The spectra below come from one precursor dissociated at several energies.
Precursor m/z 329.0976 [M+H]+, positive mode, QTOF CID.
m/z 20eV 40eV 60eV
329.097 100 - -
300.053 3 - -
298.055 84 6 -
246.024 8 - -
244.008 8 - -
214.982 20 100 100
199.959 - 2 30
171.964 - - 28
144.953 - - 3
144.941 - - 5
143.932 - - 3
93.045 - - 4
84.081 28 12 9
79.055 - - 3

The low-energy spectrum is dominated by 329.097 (C13H22BrN4O+), the high-energy spectrum by 214.982 (C7H8BrN2O+).
Main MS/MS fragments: 298.055 C12H17BrN3O+; 214.982 C7H8BrN2O+; 199.959 C6H5BrN2O+; 171.964 C5H5BrN2+; 84.081 C5H10N+. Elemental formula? C13H21BrN4O. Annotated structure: CNC1CCCN(C(=O)c2[nH]nc(C(C)C)c2Br)C1.
